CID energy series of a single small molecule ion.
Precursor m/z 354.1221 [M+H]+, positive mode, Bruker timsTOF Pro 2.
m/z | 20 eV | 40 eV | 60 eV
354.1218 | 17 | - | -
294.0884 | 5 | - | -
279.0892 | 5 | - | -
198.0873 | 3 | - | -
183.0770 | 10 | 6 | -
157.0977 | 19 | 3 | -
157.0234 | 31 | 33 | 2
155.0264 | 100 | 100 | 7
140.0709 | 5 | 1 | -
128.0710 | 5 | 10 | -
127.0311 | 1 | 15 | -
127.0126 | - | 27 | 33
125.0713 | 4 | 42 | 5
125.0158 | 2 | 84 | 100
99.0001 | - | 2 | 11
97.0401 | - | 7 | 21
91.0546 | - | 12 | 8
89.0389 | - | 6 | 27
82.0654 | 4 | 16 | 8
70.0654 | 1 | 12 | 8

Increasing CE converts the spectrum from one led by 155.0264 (C8H8ClO+) to one led by 125.0158 (C7H6Cl+).
Q: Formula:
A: C16H20ClN3O4
Q: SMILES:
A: COc1ccc(Cl)cc1CNC(=O)N1CCC2(CC1)NC(=O)CO2
